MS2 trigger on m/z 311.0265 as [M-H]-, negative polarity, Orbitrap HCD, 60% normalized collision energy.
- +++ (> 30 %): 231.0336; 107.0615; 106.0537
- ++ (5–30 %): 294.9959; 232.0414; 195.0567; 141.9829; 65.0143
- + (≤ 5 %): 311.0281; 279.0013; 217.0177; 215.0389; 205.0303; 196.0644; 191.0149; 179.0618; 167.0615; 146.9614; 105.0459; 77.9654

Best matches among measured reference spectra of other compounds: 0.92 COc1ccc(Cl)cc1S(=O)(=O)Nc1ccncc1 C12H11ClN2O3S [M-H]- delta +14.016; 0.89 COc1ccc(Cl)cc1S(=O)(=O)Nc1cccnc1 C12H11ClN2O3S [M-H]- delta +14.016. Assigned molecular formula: C13H13ClN2O3S. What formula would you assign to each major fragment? 294.9959 C12H8ClN2O3S-, 107.0615 C6H7N2-, 106.0537 C6H6N2-, 105.0459 C6H5N2-. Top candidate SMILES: COc1ccc(Cl)cc1S(=O)(=O)Nc1ccnc(C)c1.
